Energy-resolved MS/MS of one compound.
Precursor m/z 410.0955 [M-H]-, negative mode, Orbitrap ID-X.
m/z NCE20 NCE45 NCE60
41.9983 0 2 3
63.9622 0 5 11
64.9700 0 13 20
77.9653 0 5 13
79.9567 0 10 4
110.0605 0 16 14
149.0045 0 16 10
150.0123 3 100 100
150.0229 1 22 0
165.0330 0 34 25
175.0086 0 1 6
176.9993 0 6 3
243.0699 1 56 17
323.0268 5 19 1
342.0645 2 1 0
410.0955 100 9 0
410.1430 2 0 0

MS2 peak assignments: 323.0268 C12H11N4O3S2-, 150.0229 C4H8NO3S-, 110.0605 C6H8NO-, 79.9567 O3S-, 77.9653 NO2S-, 64.9700 HO2S-, 63.9622 O2S-. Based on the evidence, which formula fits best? C16H21N5O4S2. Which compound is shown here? N-(2,1,3-BENZOTHIADIAZOL-4-YL)-1-(MORPHOLINE-4-SULFONYL)PIPERIDINE-4-CARBOXAMIDE. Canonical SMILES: O=S(=O)(N1CCOCC1)N1CCC(C(=O)Nc2cccc3nsnc23)CC1.
